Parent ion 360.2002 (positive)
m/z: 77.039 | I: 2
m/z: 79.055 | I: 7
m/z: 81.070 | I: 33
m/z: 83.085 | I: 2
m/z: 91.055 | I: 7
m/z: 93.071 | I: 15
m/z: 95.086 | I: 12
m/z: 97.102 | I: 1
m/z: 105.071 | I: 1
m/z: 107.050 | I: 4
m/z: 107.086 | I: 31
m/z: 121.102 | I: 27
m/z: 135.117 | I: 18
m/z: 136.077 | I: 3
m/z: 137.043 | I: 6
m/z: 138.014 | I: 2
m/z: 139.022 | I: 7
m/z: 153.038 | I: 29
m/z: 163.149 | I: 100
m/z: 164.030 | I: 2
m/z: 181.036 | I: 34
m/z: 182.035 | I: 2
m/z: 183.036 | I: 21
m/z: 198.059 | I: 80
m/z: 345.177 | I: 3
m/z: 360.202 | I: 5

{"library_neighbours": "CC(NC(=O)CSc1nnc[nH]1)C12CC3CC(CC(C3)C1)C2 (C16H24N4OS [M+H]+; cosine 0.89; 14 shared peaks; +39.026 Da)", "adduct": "[M+H]+", "candidate_formulas": "C21H29NO2S (+2.8 ppm), C13H28ClF2N5O2 (+8.3 ppm), C12H28F2N5O3P (+8.7 ppm), C19H28F3NS (+9.7 ppm); 42 CHNOPSFCl formulas within 10 ppm", "formula": "C21H29NO2S", "smiles": "CC(NC(=O)Cc1ccc(S(C)=O)cc1)C12CC3CC(CC(C3)C1)C2", "instrument": "Bruker timsTOF Pro 2", "collision_energy": "40 eV", "ccs": "192.3"}
